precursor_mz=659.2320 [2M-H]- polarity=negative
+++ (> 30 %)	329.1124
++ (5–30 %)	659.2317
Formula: C15H17F3N2O3. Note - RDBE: 7. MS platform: Bruker timsTOF Pro 2. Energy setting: 20 eV. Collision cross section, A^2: 244.9.
